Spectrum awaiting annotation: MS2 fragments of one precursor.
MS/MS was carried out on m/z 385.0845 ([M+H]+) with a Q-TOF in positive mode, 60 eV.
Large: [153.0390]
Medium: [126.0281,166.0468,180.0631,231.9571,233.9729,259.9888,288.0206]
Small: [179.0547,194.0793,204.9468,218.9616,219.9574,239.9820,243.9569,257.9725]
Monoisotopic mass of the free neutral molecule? 384.0761
What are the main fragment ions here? 288.0206 C12H13BrF2N+, 259.9888 C10H9BrF2N+, 243.9569 C9H5BrF2N+, 233.9729 C8H7BrF2N+, 231.9571 C8H5BrF2N+, 219.9574 C7H5BrF2N+
Formula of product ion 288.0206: C12H13BrF2N+
Composition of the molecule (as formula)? C16H19BrF2N4
RDB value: 8
List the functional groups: secondary amine, aniline nitrogen, benzene ring, piperidine, pyrazole, aryl fluoride, aryl bromide
Can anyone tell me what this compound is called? {[6-bromo-3,4-difluoro-2-(piperidin-1-yl)phenyl]methyl}[(1H-pyrazol-3-yl)methyl]amine
Resolved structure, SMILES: c1c(F)c(F)c(N2CCCCC2)c(CNCc2cc[nH]n2)c1Br
